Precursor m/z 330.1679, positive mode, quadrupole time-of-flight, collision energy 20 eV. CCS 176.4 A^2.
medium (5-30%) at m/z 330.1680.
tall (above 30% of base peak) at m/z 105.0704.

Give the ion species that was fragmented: [M+H]+. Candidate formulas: C10H22F3N7S (-1.0 ppm), C17H22F3NO2 (+1.1 ppm), C15H19N7O2 (+1.8 ppm), C13H29Cl2N3O2 (-9.3 ppm), C12H20F5N5 (-9.9 ppm); 40 CHNOPSFCl formulas within 10 ppm. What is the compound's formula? C17H22F3NO2. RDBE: 6. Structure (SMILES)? O=C(COCCc1ccccc1)NC1CCC(C(F)(F)F)CC1.
